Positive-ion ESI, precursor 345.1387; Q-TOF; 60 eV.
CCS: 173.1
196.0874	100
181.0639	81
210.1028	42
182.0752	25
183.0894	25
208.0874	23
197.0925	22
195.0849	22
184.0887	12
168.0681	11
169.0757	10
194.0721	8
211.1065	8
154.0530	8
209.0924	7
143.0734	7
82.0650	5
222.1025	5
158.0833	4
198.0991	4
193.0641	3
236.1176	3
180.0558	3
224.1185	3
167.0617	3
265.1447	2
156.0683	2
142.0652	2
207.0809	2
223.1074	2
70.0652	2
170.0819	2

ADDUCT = [M+H]+
FORMULA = C17H20N4O2S
SMILES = Cc1cccc2c(N3CCCN(S(C)(=O)=O)CC3)c(C#N)cnc12
